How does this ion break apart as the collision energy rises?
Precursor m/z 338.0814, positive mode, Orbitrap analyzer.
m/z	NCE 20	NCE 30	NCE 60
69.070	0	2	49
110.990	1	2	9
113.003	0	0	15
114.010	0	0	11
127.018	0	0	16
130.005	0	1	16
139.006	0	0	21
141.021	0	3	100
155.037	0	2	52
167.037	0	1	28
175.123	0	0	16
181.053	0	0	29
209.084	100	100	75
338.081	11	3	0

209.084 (C11H14ClN2+) rules the low-energy spectrum, and 141.021 (C6H6ClN2+) rules the high-energy one.
adduct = [M+H]+
fragments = 209.084 C11H14ClN2+; 181.053 C9H10ClN2+; 175.123 C11H15N2+; 167.037 C8H8ClN2+; 155.037 C7H8ClN2+; 141.021 C6H6ClN2+; 139.006 C6H4ClN2+; 130.005 C5H5ClNO+
formula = C16H17Cl2N3O
smiles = Clc1cnccc1OCC1CCN(c2ccncc2Cl)CC1
